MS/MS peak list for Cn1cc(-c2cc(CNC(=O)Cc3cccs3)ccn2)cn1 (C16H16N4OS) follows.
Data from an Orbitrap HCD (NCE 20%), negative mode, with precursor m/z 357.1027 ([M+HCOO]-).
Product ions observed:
strong (>30%): 44.998
medium (5-30%): 311.097 [C16H15N4OS-] 213.078 [C11H9N4O-]
weak (<5%): 97.011 [C5H5S-]
